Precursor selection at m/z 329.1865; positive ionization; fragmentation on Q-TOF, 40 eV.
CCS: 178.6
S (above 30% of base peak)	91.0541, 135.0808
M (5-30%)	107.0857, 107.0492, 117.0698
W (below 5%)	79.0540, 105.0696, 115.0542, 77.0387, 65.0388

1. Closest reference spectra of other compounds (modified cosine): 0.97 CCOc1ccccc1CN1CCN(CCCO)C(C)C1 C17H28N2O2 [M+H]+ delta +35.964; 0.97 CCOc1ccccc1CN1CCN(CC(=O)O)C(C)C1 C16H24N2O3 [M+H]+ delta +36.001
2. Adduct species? [M+H]+
3. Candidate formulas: C19H24N2O3 (+1.6 ppm), C9H22F2N8O3 (+2.8 ppm), C13H26F2N2O5 (-5.3 ppm), C11H29ClN6OS (-6.0 ppm); 37 CHNOPSFCl formulas within 10 ppm
4. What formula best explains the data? C19H24N2O3
5. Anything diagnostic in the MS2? 91.0541 = benzyl/tropylium; 77.0387 = phenyl
6. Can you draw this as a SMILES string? CCOc1ccccc1CN(C)CC(=O)Nc1ccc(OC)cc1
